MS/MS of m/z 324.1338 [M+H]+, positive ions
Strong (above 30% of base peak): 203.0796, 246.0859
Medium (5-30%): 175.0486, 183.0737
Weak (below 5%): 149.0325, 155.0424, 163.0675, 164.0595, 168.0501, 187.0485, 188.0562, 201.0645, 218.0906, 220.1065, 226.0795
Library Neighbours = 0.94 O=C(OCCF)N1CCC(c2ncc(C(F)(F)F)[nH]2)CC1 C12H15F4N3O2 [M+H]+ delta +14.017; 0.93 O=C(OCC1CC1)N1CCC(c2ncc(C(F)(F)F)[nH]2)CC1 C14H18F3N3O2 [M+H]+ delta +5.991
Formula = C13H17F4N3O2
Smiles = O=C(OCCCF)N1CCC(c2ncc(C(F)(F)F)[nH]2)CC1
Instrument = Bruker timsTOF Pro 2
Collision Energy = 40 eV
Ccs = 164.4
